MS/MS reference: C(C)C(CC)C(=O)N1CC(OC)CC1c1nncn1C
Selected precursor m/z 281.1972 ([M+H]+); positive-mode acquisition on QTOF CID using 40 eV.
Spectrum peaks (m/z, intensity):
major (over 30%): 84.057 [C3H6N3+] 100.077 [C5H10NO+]. moderate (5 to 30%): 68.051 [C4H6N+].
